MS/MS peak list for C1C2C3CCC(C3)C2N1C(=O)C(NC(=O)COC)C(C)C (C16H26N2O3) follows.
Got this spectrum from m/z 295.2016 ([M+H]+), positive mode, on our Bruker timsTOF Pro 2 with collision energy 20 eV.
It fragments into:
<peaks>
<p x="84.0812" rel_int="2" ann="C5H10N+"/>
<p x="107.0860" rel_int="3" ann="C8H11+"/>
<p x="124.1129" rel_int="100" ann="C8H14N+"/>
<p x="144.1028" rel_int="62" ann="C7H14NO2+"/>
<p x="172.0974" rel_int="18" ann="C8H14NO3+"/>
<p x="295.2018" rel_int="31" ann="C16H27N2O3+"/>
</peaks>
